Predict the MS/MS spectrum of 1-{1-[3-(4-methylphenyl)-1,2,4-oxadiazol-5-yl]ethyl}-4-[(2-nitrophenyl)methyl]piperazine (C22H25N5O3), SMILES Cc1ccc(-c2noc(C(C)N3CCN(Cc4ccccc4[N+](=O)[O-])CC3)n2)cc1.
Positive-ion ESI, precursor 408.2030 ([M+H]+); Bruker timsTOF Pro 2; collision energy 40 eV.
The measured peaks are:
248.140[100] = C13H18N3O2+
231.136[5]
214.134[57] = C13H16N3+
145.077[5] = C9H9N2+
136.040[7] = C7H6NO2+
131.061[10] = C8H7N2+
127.087[3]
112.100[23] = C6H12N2+
111.092[6] = C6H11N2+
100.076[11]
97.076[5] = C5H9N2+
84.081[3] = C5H10N+
